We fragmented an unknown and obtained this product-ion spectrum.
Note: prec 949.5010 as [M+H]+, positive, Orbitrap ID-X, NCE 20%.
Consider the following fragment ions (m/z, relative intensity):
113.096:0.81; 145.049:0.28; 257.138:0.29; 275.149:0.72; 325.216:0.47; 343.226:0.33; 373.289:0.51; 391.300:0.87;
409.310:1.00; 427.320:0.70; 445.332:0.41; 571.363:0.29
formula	C46H76O20
groups	alcohol, glycoside, epoxide, steroid-type tetracycle
smiles	C1(O)C(CO)OC(OC2C(CO)OC(OC3C(CO)OC(OC4CC(O)C5(C)C6CCC7(C)C(C(C)C(O)CC(C)=C(C)C)CCC7C6C6OC6C5(O)C4)C(O)C3O)C(O)C2O)C(O)C1O
